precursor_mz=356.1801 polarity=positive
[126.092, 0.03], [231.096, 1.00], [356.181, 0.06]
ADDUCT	[M+H]+
NEUTRAL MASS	355.1718
FORMULA	C20H25N3OS
FRAGMENTS	231.096 C13H15N2S+
SMILES	Cc1sc(NC(=O)CCC2CCNC2)nc1-c1ccc2c(c1)CCC2
INSTRUMENT	Bruker timsTOF Pro 2
COLLISION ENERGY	20 eV
CCS	197.5
